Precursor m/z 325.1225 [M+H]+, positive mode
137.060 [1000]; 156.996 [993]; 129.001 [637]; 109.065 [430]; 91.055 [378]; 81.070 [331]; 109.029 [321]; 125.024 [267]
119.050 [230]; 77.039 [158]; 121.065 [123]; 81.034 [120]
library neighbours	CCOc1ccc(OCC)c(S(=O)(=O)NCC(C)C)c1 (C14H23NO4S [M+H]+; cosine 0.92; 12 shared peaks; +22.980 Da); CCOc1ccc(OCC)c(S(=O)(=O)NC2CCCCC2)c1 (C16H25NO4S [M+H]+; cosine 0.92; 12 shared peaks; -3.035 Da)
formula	C15H20N2O4S
rdbe	7
smiles	CCOc1ccc(OCC)c(S(=O)(=O)n2nc(C)cc2C)c1
instrument	Bruker timsTOF Pro 2
collision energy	40 eV
